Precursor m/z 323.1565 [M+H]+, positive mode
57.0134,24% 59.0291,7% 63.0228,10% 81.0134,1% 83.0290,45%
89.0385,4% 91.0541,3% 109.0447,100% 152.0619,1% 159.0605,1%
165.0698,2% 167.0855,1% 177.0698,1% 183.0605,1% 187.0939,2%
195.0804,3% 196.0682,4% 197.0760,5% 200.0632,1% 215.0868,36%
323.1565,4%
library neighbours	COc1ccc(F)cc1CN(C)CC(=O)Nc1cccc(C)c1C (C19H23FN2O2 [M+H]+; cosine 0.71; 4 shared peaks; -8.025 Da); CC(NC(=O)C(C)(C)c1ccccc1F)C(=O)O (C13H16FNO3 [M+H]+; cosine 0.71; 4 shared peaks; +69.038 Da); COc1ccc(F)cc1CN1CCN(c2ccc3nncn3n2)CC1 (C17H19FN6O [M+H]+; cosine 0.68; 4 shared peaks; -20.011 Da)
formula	C20H19FN2O
precursor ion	C20H20FN2O+
rdbe	12
smiles	Fc1ccccc1COc1ccccc1CNCc1cccnc1
instrument	Orbitrap ID-X, MSn scans merged into one pseudo-MS2
collision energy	stepped or merged NCE 20/30/40/60
